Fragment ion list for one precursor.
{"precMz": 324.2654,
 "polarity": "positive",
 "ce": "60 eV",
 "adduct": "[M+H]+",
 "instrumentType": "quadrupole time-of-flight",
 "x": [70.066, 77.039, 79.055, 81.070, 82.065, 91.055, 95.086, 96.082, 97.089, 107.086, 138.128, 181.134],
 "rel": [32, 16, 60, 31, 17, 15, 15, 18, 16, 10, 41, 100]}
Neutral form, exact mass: 323.2573. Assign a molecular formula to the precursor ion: C18H34N3O2+. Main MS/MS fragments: 181.134 C10H17N2O+, 138.128 C9H16N+, 96.082 C6H10N+, 82.065 C5H8N+, 81.070 C6H9+, 79.055 C6H7+, 77.039 C6H5+, 70.066 C4H8N+. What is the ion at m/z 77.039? C6H5+. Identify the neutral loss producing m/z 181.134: C8H17NO. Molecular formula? C18H33N3O2. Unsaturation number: 4. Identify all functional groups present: methoxy; tertiary amine; urea; piperidine. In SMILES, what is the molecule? COC1(C)CC(NC(=O)NC2CC3CCCC(C2)N3C)C1(C)C.
